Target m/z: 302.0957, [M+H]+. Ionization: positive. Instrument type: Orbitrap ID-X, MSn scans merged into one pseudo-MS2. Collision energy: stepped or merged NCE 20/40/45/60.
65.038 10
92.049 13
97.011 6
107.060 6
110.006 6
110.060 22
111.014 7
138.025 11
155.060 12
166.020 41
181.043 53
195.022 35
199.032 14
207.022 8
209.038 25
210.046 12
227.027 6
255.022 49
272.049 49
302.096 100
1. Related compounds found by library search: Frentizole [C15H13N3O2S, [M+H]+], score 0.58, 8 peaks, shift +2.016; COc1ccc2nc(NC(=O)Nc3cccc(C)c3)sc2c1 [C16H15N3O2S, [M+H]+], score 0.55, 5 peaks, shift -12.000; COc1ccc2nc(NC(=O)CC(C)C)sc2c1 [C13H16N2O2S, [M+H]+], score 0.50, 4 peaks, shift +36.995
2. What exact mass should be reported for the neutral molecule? 301.0885
3. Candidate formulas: C15H15N3O2S (-0.2 ppm), C14H17ClFNO3 (+1.1 ppm), C10H16ClN7S (+2.6 ppm), C8H12FN9OS (+4.9 ppm); 23 CHNOPSFCl formulas within 5 ppm
4. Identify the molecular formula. C15H15N3O2S
5. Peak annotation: 272.049 C13H10N3O2S+; 255.022 C13H7N2O2S+; 195.022 C8H7N2O2S+; 181.043 C8H9N2OS+; 166.020 C7H6N2OS+
6. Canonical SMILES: COc1ccc(OC)c2sc(NCc3ccccn3)nc12
7. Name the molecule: 4,7-dimethoxy-N-(pyridin-2-ylmethyl)benzo[d]thiazol-2-amine
